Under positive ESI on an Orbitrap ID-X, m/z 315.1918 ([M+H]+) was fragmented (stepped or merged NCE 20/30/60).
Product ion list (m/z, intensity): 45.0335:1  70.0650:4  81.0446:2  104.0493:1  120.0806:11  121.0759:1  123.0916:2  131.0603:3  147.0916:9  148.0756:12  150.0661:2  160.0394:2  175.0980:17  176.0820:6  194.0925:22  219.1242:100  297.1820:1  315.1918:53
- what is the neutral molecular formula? C16H22N6O
- What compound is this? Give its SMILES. Cc1cc(C)n(CCNC(=O)c2ccc(N3CCCC3)nn2)n1
